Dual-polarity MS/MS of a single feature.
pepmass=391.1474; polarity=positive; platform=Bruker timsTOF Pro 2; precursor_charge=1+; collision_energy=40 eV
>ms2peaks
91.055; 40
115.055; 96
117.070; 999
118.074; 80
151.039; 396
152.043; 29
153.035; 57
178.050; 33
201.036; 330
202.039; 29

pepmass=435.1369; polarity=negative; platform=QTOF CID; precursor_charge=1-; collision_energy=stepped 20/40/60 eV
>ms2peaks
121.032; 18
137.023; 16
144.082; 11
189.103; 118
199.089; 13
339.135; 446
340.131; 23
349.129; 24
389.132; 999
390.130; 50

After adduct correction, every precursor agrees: 390.1401 from 391.1474 as [M+H]+, 390.1387 from 435.1369 as [M+HCOO]-.
Question: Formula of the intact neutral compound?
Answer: C20H20F2N2O4
Question: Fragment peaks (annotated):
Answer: from the [M+HCOO]- precursor, 389.132 C20H19F2N2O4-; 339.135 C19H19N2O4-; 189.103 C11H13N2O-
Question: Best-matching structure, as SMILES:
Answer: CN(C(=O)NCc1cc2c(cc1OC(F)F)OCO2)C1CCc2ccccc21
